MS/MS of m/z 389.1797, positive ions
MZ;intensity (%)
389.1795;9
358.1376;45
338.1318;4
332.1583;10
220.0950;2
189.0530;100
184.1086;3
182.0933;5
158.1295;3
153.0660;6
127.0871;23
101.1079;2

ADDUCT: [M+H]+
NEUTRAL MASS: 388.1722
FORMULA: C17H23F3N4O3
PRECURSOR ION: C17H24F3N4O3+
FRAGMENTS: 358.1376 C16H19F3N3O3+, 189.0530 C9H8F3O+, 127.0871 C6H11N2O+
SMILES: CNC(=O)NC1CCN(C(=O)NCc2ccc(OC)cc2C(F)(F)F)CC1
INSTRUMENT: Bruker timsTOF Pro 2
COLLISION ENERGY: 20 eV
CCS: 186.4
